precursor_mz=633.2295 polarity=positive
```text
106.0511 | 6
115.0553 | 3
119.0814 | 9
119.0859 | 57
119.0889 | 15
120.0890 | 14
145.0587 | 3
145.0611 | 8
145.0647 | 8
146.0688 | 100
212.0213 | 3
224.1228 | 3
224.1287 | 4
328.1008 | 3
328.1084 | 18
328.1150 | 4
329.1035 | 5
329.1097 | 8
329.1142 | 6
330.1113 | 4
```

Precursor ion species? [2M+Na]+
Which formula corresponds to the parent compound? C15H19N3O2S
Suggested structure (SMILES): Cc1ccc(CS(=O)(=O)Cc2nc(C3CC3)n[nH]2)cc1C
MS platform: Bruker timsTOF Pro 2
Energy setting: 60 eV
CCS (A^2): 251.8
